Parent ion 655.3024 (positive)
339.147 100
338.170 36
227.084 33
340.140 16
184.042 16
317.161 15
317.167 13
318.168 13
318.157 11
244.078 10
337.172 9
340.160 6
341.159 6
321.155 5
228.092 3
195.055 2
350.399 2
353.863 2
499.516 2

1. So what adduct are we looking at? [2M+Na]+
2. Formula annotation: C13H24N4O3S
3. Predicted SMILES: CC(C)CNC(=O)C(C)S(=O)(=O)c1nc(C(C)(C)C)n[nH]1
4. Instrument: Bruker timsTOF Pro 2
5. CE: 40 eV
6. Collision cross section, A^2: 250.3
